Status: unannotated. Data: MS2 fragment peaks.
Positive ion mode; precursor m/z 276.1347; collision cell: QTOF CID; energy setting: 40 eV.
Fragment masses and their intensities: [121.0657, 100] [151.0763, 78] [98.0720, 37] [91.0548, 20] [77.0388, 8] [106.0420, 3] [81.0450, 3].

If [M+H]+ is correct, the neutral compound is 276.1347 - 1.0073 = 275.1274 Da.
At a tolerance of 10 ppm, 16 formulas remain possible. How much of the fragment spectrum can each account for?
C14H17N3O3 +1.6 ppm, 100%
C11H18FN3O4 -2.6 ppm, 100%
C12H22NO4P -4.4 ppm, 100%
C9H18ClN7O +4.7 ppm, 100%
C8H18N7O2P +5.3 ppm, 100%
Coverage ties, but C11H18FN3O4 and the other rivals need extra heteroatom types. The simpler C14H17N3O3 is right (+1.6 ppm; RDBE 8).
Fragment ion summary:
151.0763 C9H11O2+, loss of C5H7N3O
121.0657 C8H9O+, loss of C6H9N3O2; methoxybenzyl
106.0420 C5H4N3+, loss of C9H14O3
98.0720 C4H8N3+, loss of C10H10O3
91.0548 C7H7+, loss of C7H11N3O3; benzyl/tropylium
81.0450 C4H5N2+, loss of C10H13NO3
77.0388 C6H5+, loss of C8H13N3O3; phenyl
Bond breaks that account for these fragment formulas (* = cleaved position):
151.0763 *Cc1ccc(OC)cc1OC
98.0720 *Nc1ccn(C)n1
81.0450 *c1ccn(C)n1
Taken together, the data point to COc1ccc(CC(=O)Nc2ccn(C)n2)c(OC)c1 (C14H17N3O3).
